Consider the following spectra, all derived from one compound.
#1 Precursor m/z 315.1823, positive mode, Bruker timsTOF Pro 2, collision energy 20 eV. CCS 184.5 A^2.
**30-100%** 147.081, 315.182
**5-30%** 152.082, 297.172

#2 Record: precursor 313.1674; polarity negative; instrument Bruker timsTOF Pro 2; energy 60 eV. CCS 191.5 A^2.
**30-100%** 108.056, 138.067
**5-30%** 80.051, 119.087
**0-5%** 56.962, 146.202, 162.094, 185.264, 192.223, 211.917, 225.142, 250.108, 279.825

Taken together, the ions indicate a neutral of 314.1750 from 315.1823 as [M+H]+, 314.1747 from 313.1674 as [M-H]-.
Question: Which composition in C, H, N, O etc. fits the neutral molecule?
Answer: C17H22N4O2
Question: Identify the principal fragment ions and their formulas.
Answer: from the [M+H]+ precursor, 297.172 C17H21N4O+; 152.082 C7H10N3O+; 147.081 C10H11O+
Question: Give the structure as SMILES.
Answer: CC(C)c1ccc(C(=O)NCc2nnc(C3CCOC3)[nH]2)cc1
Question: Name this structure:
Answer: N-{[5-(oxolan-3-yl)-4H-1,2,4-triazol-3-yl]methyl}-4-(propan-2-yl)benzamide
